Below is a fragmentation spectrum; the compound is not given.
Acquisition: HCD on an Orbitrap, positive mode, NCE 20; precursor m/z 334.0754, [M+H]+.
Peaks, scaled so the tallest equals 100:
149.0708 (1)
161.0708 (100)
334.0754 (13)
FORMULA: C16H13ClFN3O2
SMILES: Cn1nc(CNC(=O)c2ccc(F)cc2Cl)cc1-c1ccco1
